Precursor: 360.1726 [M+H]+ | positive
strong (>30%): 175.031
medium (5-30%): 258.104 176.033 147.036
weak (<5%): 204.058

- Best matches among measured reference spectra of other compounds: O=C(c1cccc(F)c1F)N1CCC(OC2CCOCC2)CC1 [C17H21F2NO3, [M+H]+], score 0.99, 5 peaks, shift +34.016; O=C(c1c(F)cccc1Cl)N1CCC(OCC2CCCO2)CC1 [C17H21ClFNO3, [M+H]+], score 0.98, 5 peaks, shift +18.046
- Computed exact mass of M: 359.1645
- Which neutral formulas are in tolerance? C19H22FN3O3 (+2.2 ppm), C11H27ClFN7OS (-4.8 ppm), C18H30ClNO2S (-9.1 ppm); 65 CHNOPSFCl formulas within 10 ppm
- Deduce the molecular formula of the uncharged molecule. C19H22FN3O3
- What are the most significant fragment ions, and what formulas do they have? 258.104 C14H13FN3O+, 204.058 C10H7FN3O+, 175.031 C9H4FN2O+, 147.036 C8H4FN2+
- Annotated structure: O=C(c1cc2nccnc2cc1F)N1CCC(OCC2CCCO2)CC1
- Instrument: Bruker timsTOF Pro 2
- Collision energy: 40 eV
- Collision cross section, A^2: 181.7
